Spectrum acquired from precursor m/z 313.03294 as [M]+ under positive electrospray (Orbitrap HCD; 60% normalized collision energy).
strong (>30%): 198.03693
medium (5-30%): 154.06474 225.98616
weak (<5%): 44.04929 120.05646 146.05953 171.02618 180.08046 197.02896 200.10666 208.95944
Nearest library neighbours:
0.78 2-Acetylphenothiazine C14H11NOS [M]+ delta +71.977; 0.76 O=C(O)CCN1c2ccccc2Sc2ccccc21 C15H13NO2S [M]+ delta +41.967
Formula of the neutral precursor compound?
C15H11N3OS2
Can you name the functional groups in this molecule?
aniline nitrogen; benzene ring
Enter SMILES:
S=c1[nH]nc(CN2c3ccccc3Sc3ccccc32)o1
